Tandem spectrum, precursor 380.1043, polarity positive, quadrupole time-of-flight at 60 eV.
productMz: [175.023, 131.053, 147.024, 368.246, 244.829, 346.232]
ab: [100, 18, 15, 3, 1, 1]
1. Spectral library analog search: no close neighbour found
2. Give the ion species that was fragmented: [M+Na]+
3. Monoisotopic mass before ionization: 357.1147
4. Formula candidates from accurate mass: C18H19N3O3S (+1.0 ppm), C9H19F4N3O7 (-2.3 ppm), C16H21FNO5P (+2.6 ppm), C10H15F4N7O3 (-6.1 ppm), C13H17ClFN7O2 (+9.7 ppm); 85 CHNOPSFCl formulas within 10 ppm
5. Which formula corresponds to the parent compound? C18H19N3O3S
6. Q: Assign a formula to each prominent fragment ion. 175.023 C10H7OS+
7. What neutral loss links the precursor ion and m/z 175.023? C8H12N3NaO2
8. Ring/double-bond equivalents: 11
9. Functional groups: amide; methoxy; benzene ring; pyrrolidine; thiophene
10. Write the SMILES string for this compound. COC1CC(c2nnc(C)o2)N(C(=O)c2sc3ccccc3c2C)C1
